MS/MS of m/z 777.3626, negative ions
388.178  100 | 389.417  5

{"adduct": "[2M-H]-", "formula": "C22H23N5O2", "instrument": "Bruker timsTOF Pro 2", "collision_energy": "20 eV", "ccs": "266.2"}
